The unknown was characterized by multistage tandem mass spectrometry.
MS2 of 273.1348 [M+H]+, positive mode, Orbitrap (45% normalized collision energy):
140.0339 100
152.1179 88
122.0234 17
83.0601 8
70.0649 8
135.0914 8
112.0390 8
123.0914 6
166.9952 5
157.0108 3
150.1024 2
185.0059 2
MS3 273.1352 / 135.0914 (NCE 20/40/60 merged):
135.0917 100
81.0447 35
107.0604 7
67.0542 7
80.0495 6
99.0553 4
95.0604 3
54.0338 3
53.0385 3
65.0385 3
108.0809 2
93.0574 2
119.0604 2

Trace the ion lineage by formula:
C14H17N4O2+, minus C6H6N2O2 gives C8H11N2+
Q: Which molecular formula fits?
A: C14H16N4O2
Q: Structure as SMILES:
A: O=C(c1ccc[nH]c1=O)N1CCCC(c2ccn[nH]2)C1
